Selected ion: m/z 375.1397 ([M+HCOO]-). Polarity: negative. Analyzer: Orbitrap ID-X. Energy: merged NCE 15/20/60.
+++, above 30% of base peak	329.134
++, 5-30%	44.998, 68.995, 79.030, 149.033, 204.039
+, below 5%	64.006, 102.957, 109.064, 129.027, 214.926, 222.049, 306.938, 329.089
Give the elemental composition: C13H17F3N6O
How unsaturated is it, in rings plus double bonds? 7
Which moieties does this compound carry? urea; pyrazole; trifluoromethyl
2D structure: CCc1nn(C)cc1NC(=O)NCc1cc(C(F)(F)F)nn1C
Compound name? 3-(3-ethyl-1-methyl-1H-pyrazol-4-yl)-1-{[1-methyl-3-(trifluoromethyl)-1H-pyrazol-5-yl]methyl}urea
